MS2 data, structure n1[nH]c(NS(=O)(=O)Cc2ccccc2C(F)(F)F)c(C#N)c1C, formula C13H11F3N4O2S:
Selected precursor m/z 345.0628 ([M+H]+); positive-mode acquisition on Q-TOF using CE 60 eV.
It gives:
<109.0453, 100> C7H6F+;<116.0496, 14>;<119.0295, 13> C8H4F+;<128.0500, 10>;<153.0450, 14>;<159.0421, 68> C8H6F3+;<166.0652, 9>;<192.0687, 12>
